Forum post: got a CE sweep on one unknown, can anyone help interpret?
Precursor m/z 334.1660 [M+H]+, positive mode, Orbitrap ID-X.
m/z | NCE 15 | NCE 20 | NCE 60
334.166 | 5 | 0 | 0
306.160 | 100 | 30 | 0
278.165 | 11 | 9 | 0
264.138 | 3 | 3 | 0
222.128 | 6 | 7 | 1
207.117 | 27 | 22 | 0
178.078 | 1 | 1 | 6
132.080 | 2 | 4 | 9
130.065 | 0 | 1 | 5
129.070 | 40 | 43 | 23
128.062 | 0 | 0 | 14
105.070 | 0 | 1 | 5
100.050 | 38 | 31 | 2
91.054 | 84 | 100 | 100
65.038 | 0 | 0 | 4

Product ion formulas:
207.117 C16H15+; 129.070 C10H9+; 128.062 C10H8+; 91.054 C7H7+
Which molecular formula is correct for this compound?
C19H19N5O
Deduced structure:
O=C(Cn1cnnn1)N1CCc2ccccc2C1Cc1ccccc1
